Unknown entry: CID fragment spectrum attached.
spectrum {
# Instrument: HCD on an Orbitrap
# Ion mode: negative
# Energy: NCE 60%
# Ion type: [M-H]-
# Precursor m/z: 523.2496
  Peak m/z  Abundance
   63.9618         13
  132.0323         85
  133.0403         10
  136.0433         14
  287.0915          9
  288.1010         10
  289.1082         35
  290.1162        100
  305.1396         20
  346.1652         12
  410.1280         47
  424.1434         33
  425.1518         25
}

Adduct [M-H]- -> M = 523.2496 + 1.0073 = 524.2569 Da
Against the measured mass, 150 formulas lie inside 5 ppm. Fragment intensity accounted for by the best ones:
C27H36N6O3S -0.2 ppm, 92%
C27H42ClN2O4P -0.4 ppm, 85%
C25H30F2N10O -0.6 ppm, 68%
C27H33F5N4O -1.1 ppm, 68%
C22H43Cl2N6O2P +1.3 ppm, 72%
The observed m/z 136.0433 matches C4H10NO2S-, which is contained in C27H36N6O3S and absent from C27H42ClN2O4P.
Best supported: C27H36N6O3S, mass error -0.2 ppm, RDBE 13.
Major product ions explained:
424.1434 C21H22N5O3S-, loss of C6H13N
410.1280 C20H20N5O3S-, loss of C7H15N
136.0433 C4H10NO2S-, loss of C23H25N5O
63.9618 O2S-, loss of C27H35N6O
Fragment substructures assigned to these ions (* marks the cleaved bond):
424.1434 *Oc1ccc(Nc2ncc(C)c(Nc3cccc(S(=O)(=O)NC(C)(C)C)c3)n2)cc1
136.0433 *S(=O)(=O)NC(C)(C)C
Output: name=Fedratinib; formula=C27H36N6O3S; smiles=Cc1cnc(Nc2ccc(OCCN3CCCC3)cc2)nc1Nc1cccc(S(=O)(=O)NC(C)(C)C)c1
